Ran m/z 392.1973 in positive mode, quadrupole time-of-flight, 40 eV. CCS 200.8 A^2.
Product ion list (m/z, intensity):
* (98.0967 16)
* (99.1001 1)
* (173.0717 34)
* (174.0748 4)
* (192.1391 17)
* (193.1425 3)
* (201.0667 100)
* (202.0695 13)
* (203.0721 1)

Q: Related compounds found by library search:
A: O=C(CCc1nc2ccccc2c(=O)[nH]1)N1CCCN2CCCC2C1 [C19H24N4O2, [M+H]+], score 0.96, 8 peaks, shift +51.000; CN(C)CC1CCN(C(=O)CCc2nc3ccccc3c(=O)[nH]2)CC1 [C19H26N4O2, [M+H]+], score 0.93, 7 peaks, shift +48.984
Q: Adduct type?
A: [M+H]+
Q: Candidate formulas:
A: C23H25N3O3 (+1.1 ppm), C15H32ClF2N3O2S (+7.3 ppm), C20H26F5NO (-8.8 ppm), C28H25NO (-9.2 ppm); 80 CHNOPSFCl formulas within 10 ppm
Q: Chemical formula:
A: C23H25N3O3
Q: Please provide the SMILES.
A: O=C(CCc1nc2ccccc2c(=O)[nH]1)N1CCC(COc2ccccc2)CC1
